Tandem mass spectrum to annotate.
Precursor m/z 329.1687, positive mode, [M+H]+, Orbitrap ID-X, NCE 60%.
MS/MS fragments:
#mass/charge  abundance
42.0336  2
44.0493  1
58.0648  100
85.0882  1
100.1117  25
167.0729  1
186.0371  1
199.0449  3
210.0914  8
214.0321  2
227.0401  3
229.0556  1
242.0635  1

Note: [M+H]+ assumed; M = 329.1687 - 1.0073 = 328.1614 Da.
Accurate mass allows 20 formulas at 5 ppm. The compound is C19H24N2OS (+1.5 ppm, 9 rings plus double bonds).
With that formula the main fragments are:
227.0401 C13H9NOS+, loss of C6H16N
210.0914 C14H12NO+, loss of C5H13NS
199.0449 C12H9NS+, loss of C7H16NO
100.1117 C6H14N+, loss of C13H11NOS
58.0648 C3H8N+, loss of C16H17NOS; dimethyliminium
Fragment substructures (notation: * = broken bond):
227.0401 *N1c2ccccc2Sc2ccc(OC)cc21
199.0449 *c1ccc2c(c1)N(*)c1ccccc1S2
100.1117 *CC(C)CN(C)C
58.0648 *CN(C)C
What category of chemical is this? Phenothiazines
Record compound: Levomepromazine [C19H24N2OS] COc1ccc2c(c1)N(CC(C)CN(C)C)c1ccccc1S2
